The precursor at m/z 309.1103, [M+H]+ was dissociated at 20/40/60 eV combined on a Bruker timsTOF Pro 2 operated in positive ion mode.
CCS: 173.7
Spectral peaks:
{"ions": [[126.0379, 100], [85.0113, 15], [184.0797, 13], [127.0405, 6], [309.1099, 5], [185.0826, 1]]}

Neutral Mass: 308.1017
Precursor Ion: C15H21N2OS2+
Fragments: 184.0797 C9H14NOS+; 126.0379 C6H8NS+; 85.0113 C4H5S+
Formula: C15H20N2OS2
Rdbe: 7
Groups: alcohol, tertiary amine, pyrrolidine, thiophene, thiazole
Smiles: Cc1nc(C)c(CN2CC(CO)C(c3ccsc3)C2)s1
